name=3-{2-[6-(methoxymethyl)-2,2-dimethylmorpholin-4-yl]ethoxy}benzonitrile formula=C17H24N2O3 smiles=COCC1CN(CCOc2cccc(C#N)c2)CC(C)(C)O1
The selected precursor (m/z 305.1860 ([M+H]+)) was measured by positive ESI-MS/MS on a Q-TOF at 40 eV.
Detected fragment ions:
70.066 = 0.107 / 82.065 = 0.119 / 84.081 = 1.000 / 96.081 = 0.565 / 98.097 = 0.180 / 112.112 = 0.351 / 116.049 = 0.104 / 118.065 = 0.254 / 122.096 = 0.112 / 146.060 = 0.517 / 175.087 = 0.876 / 189.103 = 0.153 / 217.134 = 0.248 / 229.134 = 0.291 / 231.150 = 0.220 / 305.186 = 0.084
Ion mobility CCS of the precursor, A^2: 180.6
